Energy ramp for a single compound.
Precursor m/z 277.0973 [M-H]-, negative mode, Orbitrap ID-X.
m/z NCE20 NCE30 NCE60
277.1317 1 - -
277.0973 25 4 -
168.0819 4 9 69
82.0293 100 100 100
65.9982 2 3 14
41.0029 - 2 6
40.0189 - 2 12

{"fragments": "168.0819 C12H10N-, 82.0293 C4H4NO-, 65.9982 C3NO-, 40.0189 C2H2N-", "formula": "C17H14N2O2", "smiles": "CC(O)=C(C#N)C(=O)Nc1ccc(-c2ccccc2)cc1", "name": "hDHODH-IN-1"}
